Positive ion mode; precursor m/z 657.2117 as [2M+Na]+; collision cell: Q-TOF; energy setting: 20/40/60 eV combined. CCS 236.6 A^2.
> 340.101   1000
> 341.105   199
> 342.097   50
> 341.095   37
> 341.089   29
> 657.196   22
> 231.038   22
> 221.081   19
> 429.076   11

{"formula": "C15H16FN5S", "groups": "thioether, benzene ring, imidazole, aryl fluoride", "smiles": "CCn1c(CSc2nncn2C2CC2)nc2cc(F)ccc21"}
